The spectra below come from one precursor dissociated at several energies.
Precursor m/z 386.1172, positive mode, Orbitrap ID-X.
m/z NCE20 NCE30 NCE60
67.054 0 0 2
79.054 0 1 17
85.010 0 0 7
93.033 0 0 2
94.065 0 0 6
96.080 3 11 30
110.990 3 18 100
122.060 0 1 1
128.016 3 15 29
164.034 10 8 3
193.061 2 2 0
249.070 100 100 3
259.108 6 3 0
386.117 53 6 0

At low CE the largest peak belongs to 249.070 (C12H13N2O2S+); by high CE, 110.990 (C5H3OS+) is largest.
Adduct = [M+H]+
Formula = C19H19N3O4S
Smiles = O=C(NC1CC2CC1N(C(=O)Nc1ccc3c(c1)OCO3)C2)c1cccs1
